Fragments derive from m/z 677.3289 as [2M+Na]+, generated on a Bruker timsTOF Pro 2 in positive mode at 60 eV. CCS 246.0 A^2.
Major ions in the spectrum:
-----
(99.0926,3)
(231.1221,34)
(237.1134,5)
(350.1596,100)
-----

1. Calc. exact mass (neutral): 327.1695
2. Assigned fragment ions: 350.1596 C17H21N5NaO2+, 231.1221 C10H16N4NaO+, 99.0926 C5H11N2+
3. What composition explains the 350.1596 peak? C17H21N5NaO2+
4. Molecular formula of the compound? C17H21N5O2
5. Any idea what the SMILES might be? Cn1cc(NC(=O)C2CCCN(C(=O)Nc3ccccc3)C2)cn1
